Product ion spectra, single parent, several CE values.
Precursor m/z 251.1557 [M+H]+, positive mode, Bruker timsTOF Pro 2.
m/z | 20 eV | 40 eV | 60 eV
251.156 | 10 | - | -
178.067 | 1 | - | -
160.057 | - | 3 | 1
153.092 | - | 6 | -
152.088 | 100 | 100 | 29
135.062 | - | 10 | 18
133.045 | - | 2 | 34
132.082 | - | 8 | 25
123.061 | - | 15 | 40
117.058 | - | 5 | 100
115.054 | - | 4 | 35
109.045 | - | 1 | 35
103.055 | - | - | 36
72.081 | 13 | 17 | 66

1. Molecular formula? C14H19FN2O
2. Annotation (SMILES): CC(C)C(N)C(=O)N1CCc2c(F)cccc2C1
